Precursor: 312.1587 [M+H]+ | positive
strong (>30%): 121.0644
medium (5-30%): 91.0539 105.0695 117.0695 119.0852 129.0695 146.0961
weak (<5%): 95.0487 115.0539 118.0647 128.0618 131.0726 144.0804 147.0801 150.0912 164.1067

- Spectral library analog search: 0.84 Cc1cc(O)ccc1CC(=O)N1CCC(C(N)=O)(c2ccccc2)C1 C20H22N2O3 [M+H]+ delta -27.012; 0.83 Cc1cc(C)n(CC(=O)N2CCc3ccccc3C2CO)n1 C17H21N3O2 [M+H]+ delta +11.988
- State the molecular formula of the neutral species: C19H21NO3
- Structurally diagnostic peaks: 121.0644 = methoxybenzyl; 91.0539 = benzyl/tropylium
- Substructures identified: amide, methoxy, benzene ring
- Molecular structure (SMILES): COc1ccc(CC(=O)NCC2Cc3ccccc3CO2)cc1
- Which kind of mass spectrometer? Orbitrap ID-X
- CE: NCE 60
